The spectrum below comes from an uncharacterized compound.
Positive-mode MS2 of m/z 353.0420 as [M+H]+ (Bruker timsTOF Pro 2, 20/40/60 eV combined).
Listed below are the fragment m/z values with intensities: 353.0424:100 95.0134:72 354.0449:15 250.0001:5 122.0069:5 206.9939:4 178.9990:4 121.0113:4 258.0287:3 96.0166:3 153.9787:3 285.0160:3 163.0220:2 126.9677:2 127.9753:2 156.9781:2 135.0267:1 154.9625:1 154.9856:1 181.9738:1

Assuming [M+H]+, what neutral mass results? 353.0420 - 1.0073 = 352.0347 Da.
Exam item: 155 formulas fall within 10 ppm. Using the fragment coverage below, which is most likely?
C15H13FN2O3S2 -1.2 ppm, 88%
C12H11F3N2O5S +1.8 ppm, 88%
C18H12N2O2S2 +2.0 ppm, 86%
C10H14ClN4O6P +2.2 ppm, 88%
The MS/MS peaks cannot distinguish C18H12N2O2S2 from C15H13FN2O3S2. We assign C18H12N2O2S2 (+2.0 ppm error, RDBE 14).
Going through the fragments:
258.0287 C13H10N2S2+, loss of C5H3O2
95.0134 C5H3O2+, loss of C13H10N2S2
Matched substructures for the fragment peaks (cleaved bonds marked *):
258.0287 *Nc1sc(-c2ccccc2)nc1-c1cccs1
95.0134 *C(=O)c1ccco1
The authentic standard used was N-[2-phenyl-4-(thiophen-2-yl)-1,3-thiazol-5-yl]furan-2-carboxamide, C18H12N2O2S2, SMILES O=C(Nc1sc(-c2ccccc2)nc1-c1cccs1)c1ccco1.
